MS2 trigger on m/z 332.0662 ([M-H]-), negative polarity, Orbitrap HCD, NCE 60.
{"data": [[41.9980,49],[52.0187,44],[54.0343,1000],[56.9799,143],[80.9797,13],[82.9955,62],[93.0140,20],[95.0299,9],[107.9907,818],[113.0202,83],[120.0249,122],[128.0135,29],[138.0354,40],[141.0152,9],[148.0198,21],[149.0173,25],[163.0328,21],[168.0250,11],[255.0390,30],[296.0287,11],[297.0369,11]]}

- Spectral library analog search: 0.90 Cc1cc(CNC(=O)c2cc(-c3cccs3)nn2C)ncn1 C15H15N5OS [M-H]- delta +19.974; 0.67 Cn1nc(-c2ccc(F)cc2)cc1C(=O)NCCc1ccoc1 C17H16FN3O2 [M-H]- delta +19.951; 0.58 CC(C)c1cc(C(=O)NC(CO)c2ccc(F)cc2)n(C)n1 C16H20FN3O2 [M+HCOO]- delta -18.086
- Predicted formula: C16H13F2N3OS
- What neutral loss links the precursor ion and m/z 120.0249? C9H9FN2OS
- SMILES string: s1cccc1-c1cc(C(=O)NCc2ccc(F)cc2F)n(C)n1
